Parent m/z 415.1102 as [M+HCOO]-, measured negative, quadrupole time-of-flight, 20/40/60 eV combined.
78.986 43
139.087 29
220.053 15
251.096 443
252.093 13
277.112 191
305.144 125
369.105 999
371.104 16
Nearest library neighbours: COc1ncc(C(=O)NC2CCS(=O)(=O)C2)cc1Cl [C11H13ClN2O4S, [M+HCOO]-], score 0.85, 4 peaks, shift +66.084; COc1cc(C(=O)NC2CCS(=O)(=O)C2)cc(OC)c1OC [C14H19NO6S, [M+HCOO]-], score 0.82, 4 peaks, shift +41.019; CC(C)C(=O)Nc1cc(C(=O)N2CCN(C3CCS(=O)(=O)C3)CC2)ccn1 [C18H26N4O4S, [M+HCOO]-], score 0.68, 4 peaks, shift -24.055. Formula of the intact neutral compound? C17H23ClN2O3S. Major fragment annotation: 369.105 C17H22ClN2O3S-, 305.144 C17H22ClN2O-, 251.096 C13H16ClN2O-, 78.986 CH3O2S-. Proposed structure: O=C(CN1CCS(=O)(=O)CC1)NC1(c2cccc(Cl)c2)CCCC1.
